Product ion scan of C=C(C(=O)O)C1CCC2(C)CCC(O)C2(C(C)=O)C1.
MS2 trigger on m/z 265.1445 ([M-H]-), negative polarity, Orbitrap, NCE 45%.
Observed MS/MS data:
strong (>30%): 57.034 59.013 81.071 165.128 203.143
medium (5-30%): 41.003 43.019 71.050 83.050 121.066 161.097 163.113 177.128 221.154 247.133 265.144
